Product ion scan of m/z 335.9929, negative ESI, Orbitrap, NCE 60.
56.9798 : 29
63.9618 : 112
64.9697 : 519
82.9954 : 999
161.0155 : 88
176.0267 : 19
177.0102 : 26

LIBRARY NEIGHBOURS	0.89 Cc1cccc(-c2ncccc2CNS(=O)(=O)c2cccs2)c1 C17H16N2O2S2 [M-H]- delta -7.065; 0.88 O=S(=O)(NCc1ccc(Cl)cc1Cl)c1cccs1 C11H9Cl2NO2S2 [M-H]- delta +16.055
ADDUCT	[M-H]-
FORMULA	C15H12ClNO2S2
FRAGMENTS	82.9954 C4H3S-; 64.9697 HO2S-; 63.9618 O2S-
SMILES	O=S(=O)(NCc1cccs1)c1ccc(Cl)c2ccccc12
